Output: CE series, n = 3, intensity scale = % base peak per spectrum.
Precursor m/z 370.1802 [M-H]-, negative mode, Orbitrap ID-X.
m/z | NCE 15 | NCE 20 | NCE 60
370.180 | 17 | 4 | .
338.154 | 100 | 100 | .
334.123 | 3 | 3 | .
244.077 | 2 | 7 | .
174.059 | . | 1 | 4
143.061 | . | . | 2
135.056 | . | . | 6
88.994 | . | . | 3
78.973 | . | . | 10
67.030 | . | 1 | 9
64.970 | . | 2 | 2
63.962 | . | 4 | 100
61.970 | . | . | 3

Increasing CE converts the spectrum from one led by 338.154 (C16H24N3O3S-) to one led by 63.962 (O2S-).
1. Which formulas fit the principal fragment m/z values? 338.154 C16H24N3O3S-; 78.973 HNO2S-; 63.962 O2S-
2. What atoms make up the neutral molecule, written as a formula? C17H29N3O4S
3. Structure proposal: COC1(CS(=O)(=O)NC2CC(Cn3cccn3)CC2O)CCCCC1
